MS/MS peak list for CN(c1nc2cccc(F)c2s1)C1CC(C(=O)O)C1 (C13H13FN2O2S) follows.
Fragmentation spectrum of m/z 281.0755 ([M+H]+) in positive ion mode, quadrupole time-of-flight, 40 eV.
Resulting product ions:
productMz: 81.034 int: 10
productMz: 127.002 int: 14
productMz: 154.013 int: 34 label: C7H5FNS+
productMz: 161.064 int: 9
productMz: 166.013 int: 10 label: C8H5FNS+
productMz: 168.022 int: 48
productMz: 180.028 int: 8 label: C9H7FNS+
productMz: 181.024 int: 11 label: C8H6FN2S+
productMz: 183.039 int: 71 label: C8H8FN2S+
productMz: 194.043 int: 36 label: C10H9FNS+
productMz: 195.039 int: 48 label: C9H8FN2S+
productMz: 204.029 int: 17 label: C11H7FNS+
productMz: 205.024 int: 21 label: C10H6FN2S+
productMz: 206.042 int: 16
productMz: 207.039 int: 100 label: C10H8FN2S+
productMz: 209.055 int: 22 label: C10H10FN2S+
productMz: 221.054 int: 10 label: C11H10FN2S+
productMz: 235.070 int: 22 label: C12H12FN2S+
productMz: 263.065 int: 46 label: C13H12FN2OS+
